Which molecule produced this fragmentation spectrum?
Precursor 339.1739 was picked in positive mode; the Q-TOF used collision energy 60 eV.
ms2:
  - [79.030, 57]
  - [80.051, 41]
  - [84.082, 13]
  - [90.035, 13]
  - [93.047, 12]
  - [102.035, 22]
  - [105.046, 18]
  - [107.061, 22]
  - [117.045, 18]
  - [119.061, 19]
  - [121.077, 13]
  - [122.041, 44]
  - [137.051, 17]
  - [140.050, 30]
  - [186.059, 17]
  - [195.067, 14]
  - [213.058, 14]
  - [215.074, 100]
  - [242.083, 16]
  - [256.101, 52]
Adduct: [M+H]+
Neutral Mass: 338.1655
Precursor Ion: C18H20FN6+
Fragments: 256.101 C13H11FN5+; 242.083 C12H9FN5+; 215.074 C11H8FN4+; 213.058 C11H6FN4+; 195.067 C11H7N4+; 84.082 C5H10N+; 80.051 C5H6N+
Formula: C18H19FN6
Smiles: c1ccc(-c2nnc3ccc(N4CCN(C5CC5)CC4)nn23)c(F)c1
